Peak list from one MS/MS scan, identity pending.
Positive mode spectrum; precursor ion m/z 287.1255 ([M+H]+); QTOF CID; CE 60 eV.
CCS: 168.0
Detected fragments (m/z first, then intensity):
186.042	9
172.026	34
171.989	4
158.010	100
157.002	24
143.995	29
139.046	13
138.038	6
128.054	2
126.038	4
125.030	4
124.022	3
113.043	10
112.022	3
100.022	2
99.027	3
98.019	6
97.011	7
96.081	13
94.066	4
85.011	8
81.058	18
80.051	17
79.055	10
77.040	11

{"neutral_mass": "286.1174", "formula": "C13H22N2OS2", "smiles": "CCSc1nc(C)c(C(CC)C(=O)N(C)CC)s1", "name": "N-ethyl-2-[2-(ethylsulfanyl)-4-methyl-1,3-thiazol-5-yl]-N-methylbutanamide"}
